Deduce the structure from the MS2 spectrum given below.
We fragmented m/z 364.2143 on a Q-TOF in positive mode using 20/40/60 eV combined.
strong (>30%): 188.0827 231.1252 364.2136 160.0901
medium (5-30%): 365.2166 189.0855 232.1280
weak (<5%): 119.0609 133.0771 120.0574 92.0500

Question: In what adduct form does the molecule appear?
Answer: [M+H]+
Question: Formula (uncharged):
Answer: C21H25N5O
Question: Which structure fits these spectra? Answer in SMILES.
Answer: c12cc(C(=O)NCCN3CCc4ccccc4C3)c(C)nc1n(C)nc2C
